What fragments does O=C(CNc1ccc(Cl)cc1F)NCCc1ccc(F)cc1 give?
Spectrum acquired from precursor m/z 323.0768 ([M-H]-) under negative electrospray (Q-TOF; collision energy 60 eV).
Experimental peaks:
mz:109.0424 ab:2, mz:115.0291 ab:36, mz:128.9910 ab:12 C6H3ClF-, mz:151.0048 ab:100, mz:178.9990 ab:11,
mz:179.0042 ab:8
